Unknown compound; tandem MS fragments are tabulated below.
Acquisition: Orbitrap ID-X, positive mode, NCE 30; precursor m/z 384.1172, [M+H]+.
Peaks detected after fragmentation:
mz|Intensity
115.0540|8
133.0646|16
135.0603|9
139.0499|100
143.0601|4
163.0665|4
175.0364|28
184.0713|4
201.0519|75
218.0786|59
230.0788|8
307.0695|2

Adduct [M+H]+ -> M = 384.1172 - 1.0073 = 383.1099 Da
formula_candidates=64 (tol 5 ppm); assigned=C17H16F3N3O4; error=+1.7 ppm; rdbe=10
The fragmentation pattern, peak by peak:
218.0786 C10H11F3NO+, loss of C7H6N2O3
201.0519 C10H8F3O+, loss of C7H9N3O3
175.0364 C8H6F3O+, loss of C9H11N3O3
139.0499 C6H7N2O2+, loss of C11H10F3NO2
133.0646 C9H9O+, loss of C8H8F3N3O3
So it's COC(=O)c1cnn(CC(=O)NC2(c3ccc(OC(F)(F)F)cc3)CC2)c1, which fits C17H16F3N3O4.
